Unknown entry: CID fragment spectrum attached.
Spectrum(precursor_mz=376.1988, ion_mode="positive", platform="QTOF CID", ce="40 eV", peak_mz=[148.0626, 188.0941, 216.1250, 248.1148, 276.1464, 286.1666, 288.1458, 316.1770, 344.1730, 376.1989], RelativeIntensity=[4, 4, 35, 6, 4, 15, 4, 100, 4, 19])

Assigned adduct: [M+H]+. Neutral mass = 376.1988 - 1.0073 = 375.1915 Da.
Q: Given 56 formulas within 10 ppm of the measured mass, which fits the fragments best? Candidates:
C16H30N3O5P -2.1 ppm, 100%
C18H25N5O4 +2.3 ppm, 100%
C17H30ClN3O4 -2.6 ppm, 100%
C16H22FN9O -4.3 ppm, 100%
C14H29F3N3O3P +4.4 ppm, 100%
Tie-break: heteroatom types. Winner C18H25N5O4 (+2.3 ppm, RDBE 9); runner-up C16H30N3O5P needs more element kinds.
Breaking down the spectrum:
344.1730 C17H22N5O3+, loss of methanol (CH4O)
316.1770 C16H22N5O2+, loss of C2H4O2
288.1458 C14H18N5O2+, loss of C4H8O2
286.1666 C15H20N5O+, loss of C3H6O3
276.1464 C13H18N5O2+, loss of C5H8O2
248.1148 C11H14N5O2+, loss of C7H12O2
216.1250 C11H14N5+, loss of C7H12O4
188.0941 C9H10N5+, loss of C9H16O4
148.0626 C6H6N5+, loss of C12H20O4
Identified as COC(=O)C1(C)CCCN(c2ncnc3c2ncn3CC2(CO)COC2)C1 (molecular formula C18H25N5O4).
